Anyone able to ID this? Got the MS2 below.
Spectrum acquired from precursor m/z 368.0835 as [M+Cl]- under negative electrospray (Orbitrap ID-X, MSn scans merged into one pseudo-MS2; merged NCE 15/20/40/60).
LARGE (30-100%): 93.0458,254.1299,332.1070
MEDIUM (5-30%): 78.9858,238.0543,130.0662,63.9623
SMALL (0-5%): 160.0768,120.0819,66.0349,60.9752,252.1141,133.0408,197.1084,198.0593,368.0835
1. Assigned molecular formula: C16H19N3O3S
2. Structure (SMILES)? c1ncccc1NC(=O)CN(c1cc(C)ccc1C)S(C)(=O)=O
